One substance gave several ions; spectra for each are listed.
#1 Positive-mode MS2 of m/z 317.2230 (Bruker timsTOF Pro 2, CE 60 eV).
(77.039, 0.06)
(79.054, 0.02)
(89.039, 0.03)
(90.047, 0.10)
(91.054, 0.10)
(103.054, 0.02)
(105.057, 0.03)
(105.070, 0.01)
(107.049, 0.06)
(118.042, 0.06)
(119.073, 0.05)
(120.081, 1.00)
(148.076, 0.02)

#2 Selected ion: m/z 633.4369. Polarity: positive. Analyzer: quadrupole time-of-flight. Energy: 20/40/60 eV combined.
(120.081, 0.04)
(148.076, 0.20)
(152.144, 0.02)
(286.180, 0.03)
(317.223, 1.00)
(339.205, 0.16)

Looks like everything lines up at 316.2157 from 317.2230 as [M+H]+, 316.2148 from 633.4369 as [2M+H]+ neutral.
Write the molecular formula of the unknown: C19H28N2O2. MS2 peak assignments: from the [2M+H]+ precursor, 317.223 C19H29N2O2+; 148.076 C9H10NO+; 120.081 C8H10N+. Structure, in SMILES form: C1(C)CCCC(CC(=O)N(C)Cc2ccc(C(=O)NC)cc2)C1.
